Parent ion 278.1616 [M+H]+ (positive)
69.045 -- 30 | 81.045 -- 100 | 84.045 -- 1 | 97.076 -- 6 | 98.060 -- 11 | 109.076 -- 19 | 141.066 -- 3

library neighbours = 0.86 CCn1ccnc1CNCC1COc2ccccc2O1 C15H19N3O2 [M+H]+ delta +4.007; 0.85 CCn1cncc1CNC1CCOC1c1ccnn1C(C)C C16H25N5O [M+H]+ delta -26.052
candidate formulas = C13H19N5O2 (+1.6 ppm), C11H24N3O3P (-4.3 ppm), C12H23NO6 (+6.4 ppm); 8 CHNOPSFCl formulas within 10 ppm
formula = C13H19N5O2
fragments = 109.076 C6H9N2+, 98.060 C5H8NO+, 97.076 C5H9N2+, 81.045 C4H5N2+, 69.045 C3H5N2+
groups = tertiary amine; morpholine; pyrazole
smiles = c1(CN2CCOCC2c2nc(C)no2)ccnn1CC
instrument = Bruker timsTOF Pro 2
collision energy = 60 eV
ccs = 160.7
